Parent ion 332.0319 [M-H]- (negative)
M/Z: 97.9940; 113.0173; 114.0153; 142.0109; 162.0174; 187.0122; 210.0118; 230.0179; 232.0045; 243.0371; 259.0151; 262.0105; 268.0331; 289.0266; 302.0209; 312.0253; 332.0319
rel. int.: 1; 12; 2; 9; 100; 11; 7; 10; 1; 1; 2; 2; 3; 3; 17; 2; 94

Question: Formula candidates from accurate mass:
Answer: C12H10F3N3O3S (-1.0 ppm), C11H9F2N3O7 (-5.0 ppm), C9H14ClF2N3O4S (+9.1 ppm); 96 CHNOPSFCl formulas within 10 ppm
Question: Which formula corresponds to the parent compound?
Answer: C12H10F3N3O3S
Question: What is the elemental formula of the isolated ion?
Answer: C12H9F3N3O3S-
Question: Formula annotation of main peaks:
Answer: 302.0209 C11H7F3N3O2S-; 187.0122 C7H2F3N2O-; 162.0174 C6H3F3NO-; 142.0109 C6H2F2NO-
Question: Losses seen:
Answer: CH2O (formaldehyde) to 302.0209
Question: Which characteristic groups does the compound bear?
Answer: amide, alcohol, pyridine, thiazole, trifluoromethyl
Question: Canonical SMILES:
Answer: O=C(Nc1nc(CCO)cs1)c1c[nH]c(=O)c(C(F)(F)F)c1
Question: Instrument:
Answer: Bruker timsTOF Pro 2
Question: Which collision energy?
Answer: stepped 20/40/60 eV
Question: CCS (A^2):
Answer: 182.8
